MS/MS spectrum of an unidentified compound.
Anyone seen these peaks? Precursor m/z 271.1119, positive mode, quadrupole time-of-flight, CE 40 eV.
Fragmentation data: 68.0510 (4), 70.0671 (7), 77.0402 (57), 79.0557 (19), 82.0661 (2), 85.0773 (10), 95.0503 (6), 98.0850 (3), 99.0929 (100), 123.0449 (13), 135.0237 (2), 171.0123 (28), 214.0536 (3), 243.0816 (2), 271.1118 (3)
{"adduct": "[M+H]+", "diagnostic_ions": "77.0402 = phenyl", "formula": "C12H18N2O3S", "smiles": "COc1ccccc1S(=O)(=O)N1CCCNCC1"}
